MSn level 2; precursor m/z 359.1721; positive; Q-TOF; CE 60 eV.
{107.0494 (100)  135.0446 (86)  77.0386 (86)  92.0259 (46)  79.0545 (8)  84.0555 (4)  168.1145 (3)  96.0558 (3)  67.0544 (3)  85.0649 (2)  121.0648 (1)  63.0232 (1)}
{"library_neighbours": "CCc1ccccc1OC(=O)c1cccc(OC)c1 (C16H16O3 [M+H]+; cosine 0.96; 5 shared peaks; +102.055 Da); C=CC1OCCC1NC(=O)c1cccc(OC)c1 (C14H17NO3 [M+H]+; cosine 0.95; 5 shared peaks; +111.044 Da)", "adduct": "[M+H]+", "neutral_mass": "358.1641", "formula": "C18H22N4O4", "diagnostic_ions": "135.0446 = methylenedioxybenzyl or methoxybenzoyl; 77.0386 = phenyl", "rdbe": "10", "smiles": "COc1cccc(C(=O)NCC(=O)Nc2cnn(CC3CCCO3)c2)c1"}
